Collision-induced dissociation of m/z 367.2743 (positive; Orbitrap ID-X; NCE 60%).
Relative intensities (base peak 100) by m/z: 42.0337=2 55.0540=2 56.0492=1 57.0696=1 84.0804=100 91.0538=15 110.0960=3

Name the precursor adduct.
[M+H]+
Formula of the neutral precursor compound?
C24H34N2O
What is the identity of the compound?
bepridil
Candidate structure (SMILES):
CC(C)COCC(CN(Cc1ccccc1)c1ccccc1)N1CCCC1
